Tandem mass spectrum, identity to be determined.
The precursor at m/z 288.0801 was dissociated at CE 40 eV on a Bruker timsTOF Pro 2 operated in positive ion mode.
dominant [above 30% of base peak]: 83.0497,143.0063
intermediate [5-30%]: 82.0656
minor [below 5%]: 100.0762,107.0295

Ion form [M+H]+; neutral M computed as 288.0801 - 1.0073 = 287.0728.
Accurate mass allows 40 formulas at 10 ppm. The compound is C13H15ClFNO3 (+1.3 ppm, 6 rings plus double bonds).
Assign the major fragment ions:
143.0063 C7H5ClF+, loss of C6H11NO3
83.0497 C5H7O+, loss of C8H9ClFNO2
82.0656 C5H8N+, loss of C8H8ClFO3
Assign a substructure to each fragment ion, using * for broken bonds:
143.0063 *Cc1c(F)cccc1Cl
83.0497 *CC1(*)CCOC1
The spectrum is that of 2-(2-chloro-6-fluorophenyl)-N-[(3-hydroxyoxolan-3-yl)methyl]acetamide, C13H15ClFNO3, SMILES O1CCC(O)(CNC(=O)Cc2c(F)cccc2Cl)C1.
